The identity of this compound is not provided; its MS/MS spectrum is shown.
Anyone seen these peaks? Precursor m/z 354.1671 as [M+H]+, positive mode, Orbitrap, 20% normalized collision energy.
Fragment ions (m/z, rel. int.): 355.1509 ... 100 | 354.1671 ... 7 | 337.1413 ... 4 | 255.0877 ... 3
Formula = C17H19N7O2
Smiles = Cc1cnn(C2CCCN(C(=O)c3ccnc4c(C(N)=O)cnn34)C2)c1
